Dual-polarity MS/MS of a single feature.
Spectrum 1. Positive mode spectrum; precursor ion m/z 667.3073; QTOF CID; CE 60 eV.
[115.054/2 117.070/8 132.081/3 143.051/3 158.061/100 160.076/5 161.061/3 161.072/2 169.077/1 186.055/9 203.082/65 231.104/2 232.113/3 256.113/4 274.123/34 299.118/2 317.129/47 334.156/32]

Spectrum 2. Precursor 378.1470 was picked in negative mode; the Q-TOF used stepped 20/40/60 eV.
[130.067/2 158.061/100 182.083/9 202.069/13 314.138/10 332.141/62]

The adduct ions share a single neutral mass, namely 333.1500 from 667.3073 as [2M+H]+, 333.1488 from 378.1470 as [M+HCOO]-.
1. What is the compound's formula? C20H19N3O2
2. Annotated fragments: from the [M+HCOO]- precursor, 332.141 C20H18N3O2-; 158.061 C10H8NO-
3. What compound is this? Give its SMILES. C(N)(=O)c1cccc2c1CCN(C(=O)c1cn(C)c3ccccc13)C2
4. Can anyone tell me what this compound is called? 2-(1-methyl-1H-indole-3-carbonyl)-1,2,3,4-tetrahydroisoquinoline-5-carboxamide
